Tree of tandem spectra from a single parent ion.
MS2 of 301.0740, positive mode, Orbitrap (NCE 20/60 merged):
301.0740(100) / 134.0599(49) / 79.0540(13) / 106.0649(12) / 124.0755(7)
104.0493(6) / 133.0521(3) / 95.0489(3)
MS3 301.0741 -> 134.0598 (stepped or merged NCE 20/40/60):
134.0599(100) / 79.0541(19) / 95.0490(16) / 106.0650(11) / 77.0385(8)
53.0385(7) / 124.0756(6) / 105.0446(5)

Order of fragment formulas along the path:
C16H14ClN2O2+ -(C8H6ClNO)-> C8H8NO+
Determine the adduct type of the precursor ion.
[M+H]+
Neutral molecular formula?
C16H13ClN2O2
Give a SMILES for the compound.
Cc1ccc2oc(C(=O)Nc3cccc(Cl)c3C)cc2n1
